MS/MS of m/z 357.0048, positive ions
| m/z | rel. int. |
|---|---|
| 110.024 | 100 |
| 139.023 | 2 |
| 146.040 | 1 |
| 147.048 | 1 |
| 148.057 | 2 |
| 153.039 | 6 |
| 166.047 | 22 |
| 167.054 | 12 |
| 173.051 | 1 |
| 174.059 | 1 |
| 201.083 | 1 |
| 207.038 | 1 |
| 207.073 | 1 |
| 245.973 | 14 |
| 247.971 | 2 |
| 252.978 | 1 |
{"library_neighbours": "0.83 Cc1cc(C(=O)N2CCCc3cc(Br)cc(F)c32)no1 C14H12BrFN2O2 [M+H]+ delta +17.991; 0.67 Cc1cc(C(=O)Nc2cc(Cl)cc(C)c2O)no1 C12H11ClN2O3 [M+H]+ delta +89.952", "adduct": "[M+H]+", "neutral_mass": "355.9972", "formula": "C14H11BrF2N2O2", "groups": "amide, benzene ring, aryl fluoride, aryl bromide", "smiles": "Cc1cc(C(=O)N2CCCc3c(Br)c(F)cc(F)c32)no1", "name": "5-bromo-6,8-difluoro-1-(5-methyl-1,2-oxazole-3-carbonyl)-1,2,3,4-tetrahydroquinoline", "instrument": "Bruker timsTOF Pro 2", "collision_energy": "60 eV", "ccs": "164.2"}
